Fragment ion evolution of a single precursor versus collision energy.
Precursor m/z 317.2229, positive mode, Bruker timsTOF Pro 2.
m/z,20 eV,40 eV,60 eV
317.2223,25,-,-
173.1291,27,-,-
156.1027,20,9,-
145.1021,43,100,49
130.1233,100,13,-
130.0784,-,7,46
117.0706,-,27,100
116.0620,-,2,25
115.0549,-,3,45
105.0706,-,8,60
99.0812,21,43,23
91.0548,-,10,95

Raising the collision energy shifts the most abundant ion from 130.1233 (C7H16NO+) to 117.0706 (C9H9+).
Adduct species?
[M+H]+
Identify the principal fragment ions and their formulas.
173.1291 C8H17N2O2+; 156.1027 C8H14NO2+; 145.1021 C11H13+; 130.1233 C7H16NO+; 130.0784 C10H10+; 117.0706 C9H9+; 116.0620 C9H8+; 115.0549 C9H7+
Deduce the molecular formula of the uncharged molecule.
C19H28N2O2
Output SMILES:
CN(CC1CCOCC1)C(=O)NC1CCCCc2ccccc21
Library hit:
3-methyl-3-[(oxan-4-yl)methyl]-1-{6,7,8,9-tetrahydro-5H-benzo[7]annulen-5-yl}urea
